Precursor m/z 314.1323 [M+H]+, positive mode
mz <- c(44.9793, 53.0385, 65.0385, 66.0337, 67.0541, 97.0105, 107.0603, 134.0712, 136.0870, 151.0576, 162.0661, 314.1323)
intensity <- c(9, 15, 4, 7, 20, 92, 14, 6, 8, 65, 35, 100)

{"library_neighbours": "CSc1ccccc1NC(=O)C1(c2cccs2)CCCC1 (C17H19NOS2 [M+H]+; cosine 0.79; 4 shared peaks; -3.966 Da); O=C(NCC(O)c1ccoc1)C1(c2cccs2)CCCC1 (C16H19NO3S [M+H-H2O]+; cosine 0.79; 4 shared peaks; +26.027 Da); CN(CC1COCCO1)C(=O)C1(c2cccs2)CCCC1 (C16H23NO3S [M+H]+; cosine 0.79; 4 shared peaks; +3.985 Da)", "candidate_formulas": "C11H18F3N3O4 (+0.3 ppm), C17H19N3OS (+0.4 ppm), C12H22F2NO4P (-1.4 ppm), C16H21ClFNO2 (+1.7 ppm), C14H17F2N3O3 (+3.9 ppm); 16 CHNOPSFCl formulas within 5 ppm", "formula": "C17H19N3OS", "fragments": "162.0661 C8H8N3O+; 151.0576 C9H11S+; 136.0870 C7H10N3+; 107.0603 C6H7N2+; 97.0105 C5H5S+; 67.0541 C5H7+; 66.0337 C4H4N+; 53.0385 C4H5+", "smiles": "O=C(N1CCc2ncncc2C1)C1(c2cccs2)CCCC1", "instrument": "Orbitrap ID-X, MSn scans merged into one pseudo-MS2", "collision_energy": "NCE 20/40/45/60 merged"}
